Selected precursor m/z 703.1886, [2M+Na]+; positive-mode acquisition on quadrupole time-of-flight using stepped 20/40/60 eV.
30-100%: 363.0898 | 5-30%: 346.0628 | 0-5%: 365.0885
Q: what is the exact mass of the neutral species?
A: 340.0994
Q: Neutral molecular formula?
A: C17H16N4O2S
